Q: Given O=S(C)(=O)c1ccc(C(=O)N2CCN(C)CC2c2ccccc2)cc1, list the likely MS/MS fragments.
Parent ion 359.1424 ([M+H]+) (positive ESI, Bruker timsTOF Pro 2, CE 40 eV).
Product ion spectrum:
119.074 (6), 121.029 (27), 134.097 (34), 147.069 (14), 183.012 (75), 185.009 (5), 226.054 (100), 228.052 (8)
Collision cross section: 194.6
